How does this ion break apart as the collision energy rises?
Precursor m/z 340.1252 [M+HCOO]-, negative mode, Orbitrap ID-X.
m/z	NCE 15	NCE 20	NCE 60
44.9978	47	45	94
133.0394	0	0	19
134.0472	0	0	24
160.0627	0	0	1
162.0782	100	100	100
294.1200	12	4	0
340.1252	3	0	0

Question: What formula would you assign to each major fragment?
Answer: 294.1200 C12H16N5O4-; 162.0782 C7H8N5-; 134.0472 C5H4N5-; 133.0394 C5H3N5-
Question: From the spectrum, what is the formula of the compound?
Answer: C12H17N5O4
Question: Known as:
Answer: n6-ethyladenosine
Question: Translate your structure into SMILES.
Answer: CCNc1ncnc2c1ncn2C1OC(CO)C(O)C1O
